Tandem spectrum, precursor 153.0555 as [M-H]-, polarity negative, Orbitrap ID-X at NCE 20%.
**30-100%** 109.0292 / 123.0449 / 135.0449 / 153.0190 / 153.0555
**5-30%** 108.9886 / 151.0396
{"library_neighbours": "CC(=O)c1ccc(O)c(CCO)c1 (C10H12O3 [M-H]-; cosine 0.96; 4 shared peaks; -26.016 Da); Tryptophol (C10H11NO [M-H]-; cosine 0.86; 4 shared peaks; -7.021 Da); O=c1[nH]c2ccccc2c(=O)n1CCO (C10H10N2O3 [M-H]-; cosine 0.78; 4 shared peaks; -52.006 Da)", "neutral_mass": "154.0630", "formula": "C8H10O3", "precursor_ion": "C8H9O3-"}
